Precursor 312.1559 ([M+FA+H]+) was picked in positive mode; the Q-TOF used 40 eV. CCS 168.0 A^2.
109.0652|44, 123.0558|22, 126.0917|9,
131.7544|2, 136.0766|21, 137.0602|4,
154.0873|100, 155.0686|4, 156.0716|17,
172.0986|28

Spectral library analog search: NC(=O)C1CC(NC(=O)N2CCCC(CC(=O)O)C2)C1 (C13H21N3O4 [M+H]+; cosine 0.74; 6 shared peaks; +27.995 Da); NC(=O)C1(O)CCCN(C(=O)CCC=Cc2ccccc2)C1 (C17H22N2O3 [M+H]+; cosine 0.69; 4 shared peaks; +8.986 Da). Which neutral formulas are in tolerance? C13H19N3O3 (+1.9 ppm), C8H20ClN7O (+5.1 ppm), C11H16FN7 (-7.5 ppm), C13H19F4N (-8.4 ppm); 10 CHNOPSFCl formulas within 10 ppm. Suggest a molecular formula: C13H19N3O3. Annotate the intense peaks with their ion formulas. 172.0986 C8H14NO3+, 154.0873 C8H12NO2+, 109.0652 C7H9O+. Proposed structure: C(CC(=O)NC1CCCC1C(=O)O)c1cnn(C)c1.
